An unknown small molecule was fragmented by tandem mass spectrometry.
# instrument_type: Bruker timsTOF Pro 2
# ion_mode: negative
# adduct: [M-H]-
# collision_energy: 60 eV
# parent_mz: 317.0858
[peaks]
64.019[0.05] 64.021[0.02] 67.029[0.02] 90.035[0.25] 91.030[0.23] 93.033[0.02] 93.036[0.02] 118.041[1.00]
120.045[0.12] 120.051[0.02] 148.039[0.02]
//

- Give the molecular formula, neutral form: C15H12F2N4O2
- In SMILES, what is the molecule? FC(F)Oc1cccc(CNC(=O)c2cnn3ncccc23)c1
